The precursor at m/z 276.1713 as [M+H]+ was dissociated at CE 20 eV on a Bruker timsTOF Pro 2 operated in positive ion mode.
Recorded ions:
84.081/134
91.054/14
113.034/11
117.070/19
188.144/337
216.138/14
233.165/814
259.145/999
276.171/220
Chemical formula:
C15H21N3O2
Annotated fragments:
259.145 C15H19N2O2+; 233.165 C14H21N2O+; 188.144 C13H18N+
Translate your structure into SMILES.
NC(=O)NC(=O)CN1CCCC1CCc1ccccc1
Which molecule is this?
{2-[2-(2-phenylethyl)pyrrolidin-1-yl]acetyl}urea
